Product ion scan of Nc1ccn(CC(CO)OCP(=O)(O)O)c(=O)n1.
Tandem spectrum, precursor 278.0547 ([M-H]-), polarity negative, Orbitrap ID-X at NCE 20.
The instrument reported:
<pre>
(41.998 2%)
(110.985 6%)
(167.011 2%)
(217.038 2%)
(235.048 78%)
(278.054 100%)
</pre>
